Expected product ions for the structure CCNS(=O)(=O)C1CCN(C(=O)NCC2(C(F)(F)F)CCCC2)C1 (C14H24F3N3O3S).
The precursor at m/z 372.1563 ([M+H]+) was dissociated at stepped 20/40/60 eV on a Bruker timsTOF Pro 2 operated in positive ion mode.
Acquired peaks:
#m/z | Relative intensity | annotation
70.066 | 0.29 | C4H8N+
98.097 | 0.14 | C6H12N+
141.103 | 0.23 | C7H13N2O+
179.085 | 0.94 | 
205.065 | 0.42 | C7H13N2O3S+
263.137 | 0.11 | C12H18F3N2O+
327.099 | 0.36 | C12H18F3N2O3S+
372.157 | 1.00 | C14H25F3N3O3S+
CCS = 178.7
